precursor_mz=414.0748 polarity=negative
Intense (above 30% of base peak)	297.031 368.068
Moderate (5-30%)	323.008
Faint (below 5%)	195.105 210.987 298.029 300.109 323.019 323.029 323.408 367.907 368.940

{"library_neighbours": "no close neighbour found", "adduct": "[M+HCOO]-", "candidate_formulas": "C15H17Cl2N5O2 (+1.8 ppm), C19H8FN7O (-2.3 ppm), C13H13ClFN7O3 (+3.7 ppm), C14H22F2NO2PS2 (-8.6 ppm), C15H22Cl2FNO2S (+9.1 ppm); 143 CHNOPSFCl formulas within 10 ppm", "formula": "C15H17Cl2N5O2", "fragments": "368.068 C15H16Cl2N5O2-; 323.008 C13H9Cl2N4O2-; 297.031 C12H11Cl2N4O-", "neutral_losses": "CH2O2 (formic acid from the adduct) to 368.068", "rdbe": "9", "groups": "amide; urea; benzene ring; imidazole; aryl chloride", "smiles": "CCNC(=O)NCCNC(=O)c1cn(-c2ccc(Cl)c(Cl)c2)cn1", "name": "1-(3,4-dichlorophenyl)-N-{2-[(ethylcarbamoyl)amino]ethyl}-1H-imidazole-4-carboxamide", "instrument": "Bruker timsTOF Pro 2", "collision_energy": "20 eV", "ccs": "210.5"}
